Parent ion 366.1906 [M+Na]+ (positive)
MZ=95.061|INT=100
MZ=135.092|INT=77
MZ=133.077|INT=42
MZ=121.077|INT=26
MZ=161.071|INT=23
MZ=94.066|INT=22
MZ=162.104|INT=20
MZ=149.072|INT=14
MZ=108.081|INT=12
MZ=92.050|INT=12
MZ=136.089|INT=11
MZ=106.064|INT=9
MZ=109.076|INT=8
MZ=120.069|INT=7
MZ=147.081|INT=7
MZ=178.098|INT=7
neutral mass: 343.2008
candidate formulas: C18H25N5O2 (+1.6 ppm), C15H31F2NO3S (+6.1 ppm), C18H30FNO2S (+9.5 ppm); 28 CHNOPSFCl formulas within 10 ppm
formula: C18H25N5O2
smiles: CNC(=O)C1CN(Cc2noc3c2CCCC3)CC1c1cnn(C)c1
instrument: Bruker timsTOF Pro 2
collision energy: 60 eV
ccs: 194.1
